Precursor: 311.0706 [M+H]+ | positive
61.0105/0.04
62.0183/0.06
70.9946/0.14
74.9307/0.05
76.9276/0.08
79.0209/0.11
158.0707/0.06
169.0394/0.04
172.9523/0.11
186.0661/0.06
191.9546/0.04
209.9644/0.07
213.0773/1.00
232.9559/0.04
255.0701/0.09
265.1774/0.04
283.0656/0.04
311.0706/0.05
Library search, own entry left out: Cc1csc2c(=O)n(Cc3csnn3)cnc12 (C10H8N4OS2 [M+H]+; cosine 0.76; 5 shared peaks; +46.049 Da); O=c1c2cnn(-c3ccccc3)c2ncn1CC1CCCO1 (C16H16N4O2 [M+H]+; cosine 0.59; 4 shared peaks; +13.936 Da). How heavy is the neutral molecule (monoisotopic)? 310.0637. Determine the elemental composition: C14H10N6OS. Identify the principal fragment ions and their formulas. 213.0773 C11H9N4O+. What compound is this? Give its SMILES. O=c1c2cnn(-c3ccccc3)c2ncn1Cc1csnn1. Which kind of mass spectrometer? Orbitrap ID-X. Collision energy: stepped or merged NCE 20/30/60.
